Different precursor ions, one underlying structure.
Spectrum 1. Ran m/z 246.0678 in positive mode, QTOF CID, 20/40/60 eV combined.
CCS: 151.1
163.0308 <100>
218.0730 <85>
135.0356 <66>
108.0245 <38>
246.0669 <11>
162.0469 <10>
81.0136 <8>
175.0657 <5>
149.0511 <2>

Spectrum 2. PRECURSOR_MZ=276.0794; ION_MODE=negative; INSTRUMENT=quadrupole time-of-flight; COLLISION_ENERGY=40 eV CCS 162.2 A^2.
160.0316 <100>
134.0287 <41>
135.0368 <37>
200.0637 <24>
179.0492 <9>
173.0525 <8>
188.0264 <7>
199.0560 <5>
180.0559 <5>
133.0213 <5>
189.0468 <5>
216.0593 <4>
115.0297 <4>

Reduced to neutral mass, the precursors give 277.0867 from 246.0678 as [M+H-CH3OH]+; 277.0867 from 276.0794 as [M-H]-.
Give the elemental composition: C13H12FN3O3. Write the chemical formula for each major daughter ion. from the [M-H]- precursor, 200.0637 C11H7FN3-, 188.0264 C9H3FN3O-, 160.0316 C8H3FN3-, 135.0368 C7H4FN2-, 134.0287 C7H3FN2-. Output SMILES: COC(=O)C1(NC(=O)c2cc(F)cc3[nH]cnc23)CC1.
